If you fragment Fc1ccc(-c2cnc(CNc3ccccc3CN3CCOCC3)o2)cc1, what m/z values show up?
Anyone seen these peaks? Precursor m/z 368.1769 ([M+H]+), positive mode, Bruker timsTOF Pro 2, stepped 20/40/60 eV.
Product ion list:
mz: 91.0549 ab: 8
mz: 109.0453 ab: 17 annotation: C7H6F+
mz: 117.0581 ab: 3
mz: 118.0658 ab: 51
mz: 121.0454 ab: 7
mz: 123.0246 ab: 3
mz: 129.0576 ab: 5 annotation: C9H7N+
mz: 130.0654 ab: 4 annotation: C9H8N+
mz: 136.0562 ab: 6 annotation: C8H7FN+
mz: 157.0768 ab: 6
mz: 164.0513 ab: 37 annotation: C9H7FNO+
mz: 281.1093 ab: 100 annotation: C17H14FN2O+
Collision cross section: 188.3
